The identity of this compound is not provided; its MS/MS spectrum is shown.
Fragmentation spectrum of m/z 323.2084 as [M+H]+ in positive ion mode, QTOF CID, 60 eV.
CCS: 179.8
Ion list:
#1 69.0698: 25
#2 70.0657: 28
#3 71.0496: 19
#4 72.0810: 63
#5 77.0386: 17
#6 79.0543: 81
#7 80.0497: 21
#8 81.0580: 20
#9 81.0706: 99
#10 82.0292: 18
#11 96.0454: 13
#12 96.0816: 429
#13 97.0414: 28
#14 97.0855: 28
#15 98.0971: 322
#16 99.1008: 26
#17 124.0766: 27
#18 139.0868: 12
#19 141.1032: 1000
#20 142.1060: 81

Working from [M+H]+: M = 323.2084 - 1.0073 = 322.2011 Da.
Of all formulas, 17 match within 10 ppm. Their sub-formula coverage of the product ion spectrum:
C9H26N10OS -0.2 ppm, 94%
C16H26N4O3 +2.0 ppm, 94%
C10H27N8O2P +5.2 ppm, 94%
C9H23FN10O2 +6.8 ppm, 94%
C11H24F2N8O -9.3 ppm, 94%
Tie-break: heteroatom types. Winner C16H26N4O3 (+2.0 ppm, RDBE 6); runner-up C9H26N10OS needs more element kinds.
Assign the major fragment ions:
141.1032 C7H13N2O+, loss of C9H14N2O2
98.0971 C6H12N+, loss of C10H15N3O3
96.0816 C6H10N+, loss of C10H17N3O3
81.0706 C6H9+, loss of C10H18N4O3
79.0543 C6H7+, loss of C10H20N4O3
72.0810 C4H10N+, loss of C12H17N3O3
Suggested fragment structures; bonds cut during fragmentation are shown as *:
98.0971 *CC1CCCN(*)C1
96.0816 *CC1CCCN(*)C1
Structure: Cc1noc(C)c1NC(=O)N1CCCC(CNC(=O)C(C)C)C1 (C16H26N4O3).
